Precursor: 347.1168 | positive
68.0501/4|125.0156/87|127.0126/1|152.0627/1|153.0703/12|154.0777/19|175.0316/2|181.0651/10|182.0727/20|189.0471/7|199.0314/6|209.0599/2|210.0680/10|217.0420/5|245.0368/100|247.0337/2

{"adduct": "[M+H]+", "neutral_mass": "346.1084", "formula": "C18H19ClN2O3", "precursor_ion": "C18H20ClN2O3+", "fragments": "245.0368 C14H10ClO2+, 154.0777 C12H10+, 125.0156 C7H6Cl+", "groups": "amide, alcohol, secondary amine, benzene ring, pyrrolidine, aryl chloride", "smiles": "O=C(NC1CNCC1O)c1cccc(OCc2cccc(Cl)c2)c1", "instrument": "Bruker timsTOF Pro 2", "collision_energy": "40 eV", "ccs": "183.3"}
